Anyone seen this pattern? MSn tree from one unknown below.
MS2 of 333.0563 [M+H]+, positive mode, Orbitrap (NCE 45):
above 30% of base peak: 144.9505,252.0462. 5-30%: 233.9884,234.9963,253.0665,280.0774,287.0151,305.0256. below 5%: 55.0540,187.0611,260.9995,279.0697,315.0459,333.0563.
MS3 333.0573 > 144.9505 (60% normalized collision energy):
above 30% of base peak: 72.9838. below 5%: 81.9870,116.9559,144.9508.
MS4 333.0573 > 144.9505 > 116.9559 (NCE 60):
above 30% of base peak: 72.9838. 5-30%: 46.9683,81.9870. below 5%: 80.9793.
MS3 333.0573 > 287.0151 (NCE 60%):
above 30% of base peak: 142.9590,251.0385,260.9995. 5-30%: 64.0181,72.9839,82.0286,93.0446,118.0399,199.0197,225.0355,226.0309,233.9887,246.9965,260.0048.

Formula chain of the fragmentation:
C15H14ClN4OS+ -(C10H12N4)-> C5H2ClOS+ -(CO)-> C4H2ClS+
C15H14ClN4OS+ -(C2H6O)-> C13H8ClN4S+
{"formula": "C15H13ClN4OS", "smiles": "C1CC(c2nnc3c(NC(=O)c4ccc(Cl)s4)cccn23)C1", "name": "5-CHLORO-N-{3-CYCLOBUTYL-[1,2,4]TRIAZOLO[4,3-A]PYRIDIN-8-YL}THIOPHENE-2-CARBOXAMIDE"}
